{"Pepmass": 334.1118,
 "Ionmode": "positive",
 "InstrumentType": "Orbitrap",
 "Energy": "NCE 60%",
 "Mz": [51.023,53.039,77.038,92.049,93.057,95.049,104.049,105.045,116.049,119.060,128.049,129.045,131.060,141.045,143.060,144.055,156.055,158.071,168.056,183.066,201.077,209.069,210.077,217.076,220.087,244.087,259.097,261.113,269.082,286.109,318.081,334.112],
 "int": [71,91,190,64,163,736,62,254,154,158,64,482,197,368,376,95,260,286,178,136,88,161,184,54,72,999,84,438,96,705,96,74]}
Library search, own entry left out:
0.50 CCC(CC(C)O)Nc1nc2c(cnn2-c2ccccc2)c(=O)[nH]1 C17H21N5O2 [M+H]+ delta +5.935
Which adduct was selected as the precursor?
[M+H]+
Formula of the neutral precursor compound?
C18H15N5S
Peak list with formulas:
318.081 C17H12N5S+; 286.109 C17H12N5+; 269.082 C17H9N4+; 210.077 C11H8N5+; 209.069 C11H7N5+; 93.057 C6H7N+; 92.049 C6H6N+; 77.038 C6H5+
Precursor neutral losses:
CH4S (methanethiol) to 286.109
Putative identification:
6-(methylsulfanyl)-N,1-diphenyl-1H-pyrazolo[3,4-d]pyrimidin-4-amine
Any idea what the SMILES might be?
CSc1nc(Nc2ccccc2)c2cnn(-c3ccccc3)c2n1
